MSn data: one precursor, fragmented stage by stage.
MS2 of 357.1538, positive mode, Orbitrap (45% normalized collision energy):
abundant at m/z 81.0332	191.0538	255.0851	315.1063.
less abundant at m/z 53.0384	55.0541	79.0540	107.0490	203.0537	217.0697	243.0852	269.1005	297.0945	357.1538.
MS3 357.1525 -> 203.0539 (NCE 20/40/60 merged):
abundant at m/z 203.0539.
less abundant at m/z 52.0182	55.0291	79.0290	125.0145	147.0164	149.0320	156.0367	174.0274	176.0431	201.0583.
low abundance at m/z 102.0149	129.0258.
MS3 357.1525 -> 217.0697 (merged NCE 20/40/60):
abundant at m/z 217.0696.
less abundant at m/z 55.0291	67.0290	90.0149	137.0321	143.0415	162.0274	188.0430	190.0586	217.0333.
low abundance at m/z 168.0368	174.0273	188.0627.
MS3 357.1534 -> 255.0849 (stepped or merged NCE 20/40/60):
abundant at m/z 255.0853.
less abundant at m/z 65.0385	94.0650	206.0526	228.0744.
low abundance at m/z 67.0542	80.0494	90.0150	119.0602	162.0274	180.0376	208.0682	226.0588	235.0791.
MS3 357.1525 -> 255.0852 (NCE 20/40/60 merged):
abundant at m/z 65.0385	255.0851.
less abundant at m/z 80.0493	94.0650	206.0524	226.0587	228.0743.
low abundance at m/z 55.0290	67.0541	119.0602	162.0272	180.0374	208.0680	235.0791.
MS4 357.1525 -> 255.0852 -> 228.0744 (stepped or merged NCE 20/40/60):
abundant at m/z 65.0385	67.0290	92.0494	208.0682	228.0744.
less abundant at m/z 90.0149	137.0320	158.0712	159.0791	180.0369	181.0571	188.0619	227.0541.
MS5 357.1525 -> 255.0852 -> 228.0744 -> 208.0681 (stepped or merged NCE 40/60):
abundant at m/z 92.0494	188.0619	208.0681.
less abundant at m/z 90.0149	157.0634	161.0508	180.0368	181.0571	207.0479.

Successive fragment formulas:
C16H20F3N4O2+ -(C9H14O2)-> C7H6F3N4+
C16H20F3N4O2+ -(C8H12O2)-> C8H8F3N4+
C16H20F3N4O2+ -(C5H10O2)-> C11H10F3N4+ -(CHN)-> C10H9F3N3+ -(FH)-> C10H8F2N3+
Q: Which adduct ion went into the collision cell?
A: [M+H]+
Q: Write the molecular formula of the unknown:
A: C16H19F3N4O2
Q: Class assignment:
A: Amines
Q: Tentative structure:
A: CC1CCN1c1nc(N2CC3C(CC(=O)O)C3C2)cc(C(F)(F)F)n1
Q: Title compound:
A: Ketohexokinase inhibitor 1
